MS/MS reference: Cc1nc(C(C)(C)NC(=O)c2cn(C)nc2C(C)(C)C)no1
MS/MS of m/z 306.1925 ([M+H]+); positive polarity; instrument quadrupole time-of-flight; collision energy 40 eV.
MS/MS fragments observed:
strong (>30%): 82.0295 [C4H4NO+] 109.0402 [C5H5N2O+] 165.1030 [C9H13N2O+] 222.1610 [C12H20N3O+]
medium (5-30%): 83.0613 [C4H7N2+] 126.0668 [C5H8N3O+] 139.1239 [C8H15N2+] 149.0718 [C8H9N2O+] 166.1007 182.1293 [C9H16N3O+] 306.1933 [C15H24N5O2+]
weak (<5%): 125.0716 [C6H9N2O+]
